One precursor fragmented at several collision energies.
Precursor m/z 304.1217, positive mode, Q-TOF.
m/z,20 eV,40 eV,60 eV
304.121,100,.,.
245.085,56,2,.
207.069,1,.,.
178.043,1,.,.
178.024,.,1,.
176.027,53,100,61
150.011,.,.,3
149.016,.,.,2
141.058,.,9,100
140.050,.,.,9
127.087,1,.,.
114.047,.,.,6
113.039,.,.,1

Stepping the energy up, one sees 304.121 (C16H19ClN3O+) lose its lead to 141.058 (C10H7N+).
ADDUCT	[M+H]+
FRAGMENTS	245.085 C14H14ClN2+; 176.027 C10H7ClN+; 141.058 C10H7N+
FORMULA	C16H18ClN3O
SMILES	CNC(=O)C1CCCN1Cc1ccc(Cl)c2cccnc12
